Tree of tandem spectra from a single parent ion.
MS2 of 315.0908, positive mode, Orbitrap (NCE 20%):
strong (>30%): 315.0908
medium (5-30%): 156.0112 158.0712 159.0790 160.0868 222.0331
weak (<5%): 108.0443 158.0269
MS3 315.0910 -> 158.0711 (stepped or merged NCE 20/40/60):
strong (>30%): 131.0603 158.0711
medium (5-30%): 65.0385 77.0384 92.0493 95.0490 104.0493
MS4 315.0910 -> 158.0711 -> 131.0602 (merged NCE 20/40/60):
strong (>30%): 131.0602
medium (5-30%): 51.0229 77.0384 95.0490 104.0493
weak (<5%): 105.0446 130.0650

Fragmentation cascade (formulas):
C15H15N4O2S+ -(C6H7NO2S)-> C9H8N3+ -(CHN)-> C8H7N2+
{"adduct": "[M+H]+", "formula": "C15H14N4O2S", "class": "Azoles / Pyrazoles", "smiles": "c1(S(=O)(=O)Nc2ccnn2-c2ccccc2)ccc(N)cc1", "name": "sulfaphenazole"}
